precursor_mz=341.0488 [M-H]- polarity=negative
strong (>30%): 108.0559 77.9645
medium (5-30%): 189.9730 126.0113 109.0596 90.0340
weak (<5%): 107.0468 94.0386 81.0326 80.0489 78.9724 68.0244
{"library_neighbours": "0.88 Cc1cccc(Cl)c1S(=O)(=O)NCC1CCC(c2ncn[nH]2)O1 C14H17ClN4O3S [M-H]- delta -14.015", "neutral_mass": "342.0553", "formula": "C13H15ClN4O3S", "fragments": "189.9730 C6H5ClNO2S-; 108.0559 C5H6N3-; 77.9645 NO2S-", "smiles": "O=S(=O)(NCC1CCC(c2ncn[nH]2)O1)c1ccccc1Cl", "instrument": "Bruker timsTOF Pro 2", "collision_energy": "60 eV", "ccs": "170.1"}
